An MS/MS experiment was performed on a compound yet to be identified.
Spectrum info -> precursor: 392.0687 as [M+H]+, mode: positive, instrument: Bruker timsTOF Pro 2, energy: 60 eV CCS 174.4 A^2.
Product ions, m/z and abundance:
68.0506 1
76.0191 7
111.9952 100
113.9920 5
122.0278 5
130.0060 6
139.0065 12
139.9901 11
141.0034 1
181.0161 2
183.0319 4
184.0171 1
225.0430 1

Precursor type [M+H]+; M(neutral) = 392.0687 - 1.0073 = 391.0614 Da.
Accurate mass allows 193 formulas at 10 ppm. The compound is C14H18ClN3O6S (+2.4 ppm, 7 rings plus double bonds).
Explained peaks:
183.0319 C8H8ClN2O+, loss of C6H11NO5S
139.9901 C6H3ClNO+, loss of C8H16N2O5S
122.0278 C3H8NO2S+, loss of C11H11ClN2O4
111.9952 C5H3ClN+, loss of C9H16N2O6S
76.0191 C5H2N+, loss of C9H17ClN2O6S
The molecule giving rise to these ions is C(=O)(O)CN(CC1CN(C(=O)c2ccc(Cl)cn2)CCO1)S(C)(=O)=O (C14H18ClN3O6S).
